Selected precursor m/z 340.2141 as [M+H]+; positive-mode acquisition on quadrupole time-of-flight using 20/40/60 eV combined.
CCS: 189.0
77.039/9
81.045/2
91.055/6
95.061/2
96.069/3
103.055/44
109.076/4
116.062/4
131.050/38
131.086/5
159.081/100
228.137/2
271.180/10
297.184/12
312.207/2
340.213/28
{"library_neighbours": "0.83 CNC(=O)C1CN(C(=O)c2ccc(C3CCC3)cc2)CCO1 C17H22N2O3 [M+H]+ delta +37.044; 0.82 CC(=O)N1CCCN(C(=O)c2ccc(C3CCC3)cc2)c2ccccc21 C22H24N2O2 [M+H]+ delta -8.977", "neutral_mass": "339.2059", "formula": "C19H25N5O", "smiles": "CN(C)C1CN(C(=O)c2cccc(C3CCC3)c2)CC1n1ccnn1"}
